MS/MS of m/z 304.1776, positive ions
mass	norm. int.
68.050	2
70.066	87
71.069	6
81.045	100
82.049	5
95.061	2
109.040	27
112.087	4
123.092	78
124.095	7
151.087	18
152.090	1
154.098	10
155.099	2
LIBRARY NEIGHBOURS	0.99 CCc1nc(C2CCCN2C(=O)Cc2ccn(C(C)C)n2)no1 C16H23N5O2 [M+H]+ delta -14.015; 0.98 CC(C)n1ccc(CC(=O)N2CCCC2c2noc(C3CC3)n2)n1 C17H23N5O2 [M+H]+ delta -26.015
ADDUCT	[M+H]+
FORMULA	C15H21N5O2
GROUPS	amide; pyrrolidine; pyrazole
SMILES	Cc1nc(C2CCCN2C(=O)Cc2ccn(C(C)C)n2)no1
INSTRUMENT	Bruker timsTOF Pro 2
COLLISION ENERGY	40 eV
CCS	173.9
